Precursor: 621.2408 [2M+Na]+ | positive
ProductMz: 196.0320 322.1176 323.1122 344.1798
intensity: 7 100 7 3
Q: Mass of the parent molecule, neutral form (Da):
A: 299.1270
Q: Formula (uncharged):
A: C16H17N3O3
Q: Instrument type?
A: Bruker timsTOF Pro 2
Q: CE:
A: 60 eV
Q: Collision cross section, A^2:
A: 239.8
